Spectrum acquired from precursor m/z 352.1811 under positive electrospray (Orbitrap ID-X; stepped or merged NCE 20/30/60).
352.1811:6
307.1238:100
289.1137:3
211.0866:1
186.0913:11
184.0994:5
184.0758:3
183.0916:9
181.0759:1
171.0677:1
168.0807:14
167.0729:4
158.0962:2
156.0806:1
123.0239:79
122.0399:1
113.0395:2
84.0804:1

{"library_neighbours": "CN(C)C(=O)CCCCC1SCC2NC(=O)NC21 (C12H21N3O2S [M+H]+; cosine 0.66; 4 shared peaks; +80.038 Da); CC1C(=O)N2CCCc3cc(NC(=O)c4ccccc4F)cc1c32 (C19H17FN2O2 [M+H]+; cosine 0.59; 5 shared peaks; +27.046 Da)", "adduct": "[M+H]+", "candidate_formulas": "C13H26FN5O3S (-0.6 ppm), C21H22FN3O (-2.5 ppm), C15H30ClN3O2S (-2.6 ppm); 20 CHNOPSFCl formulas within 5 ppm", "formula": "C21H22FN3O", "class": "Indoles and derivatives / Carbazoles", "smiles": "CN(C)C1CCc2[nH]c3ccc(NC(=O)c4ccc(F)cc4)cc3c2C1"}
